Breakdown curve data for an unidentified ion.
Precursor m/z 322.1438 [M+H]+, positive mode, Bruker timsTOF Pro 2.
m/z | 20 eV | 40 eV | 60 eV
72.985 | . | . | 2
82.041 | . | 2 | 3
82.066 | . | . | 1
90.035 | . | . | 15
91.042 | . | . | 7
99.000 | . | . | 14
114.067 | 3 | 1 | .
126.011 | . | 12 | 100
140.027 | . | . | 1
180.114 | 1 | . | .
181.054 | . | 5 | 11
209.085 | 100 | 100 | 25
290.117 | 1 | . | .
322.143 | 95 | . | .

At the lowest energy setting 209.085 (C11H14ClN2+) is the base peak; at the highest, 126.011 (C6H5ClN+) is.
Question: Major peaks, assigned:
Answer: 209.085 C11H14ClN2+; 181.054 C9H10ClN2+; 126.011 C6H5ClN+; 90.035 C6H4N+
Question: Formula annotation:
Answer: C15H20ClN5O
Question: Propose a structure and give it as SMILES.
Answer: COCc1n[nH]c(C2CCCCN2Cc2ccncc2Cl)n1
